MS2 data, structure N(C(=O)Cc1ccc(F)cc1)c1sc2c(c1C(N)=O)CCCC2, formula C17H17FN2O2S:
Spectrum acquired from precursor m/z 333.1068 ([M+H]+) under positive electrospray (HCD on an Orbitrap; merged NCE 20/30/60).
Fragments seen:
strong (>30%): 109.0445 [C7H6F+] 180.0477 [C9H10NOS+] 316.0800 [C17H15FNO2S+]
weak (<5%): 91.0537 [C7H7+] 118.0647 [C8H8N+] 125.0415 135.0261 [C8H7S+] 152.0525 [C8H10NS+] 163.0210 [C9H7OS+]
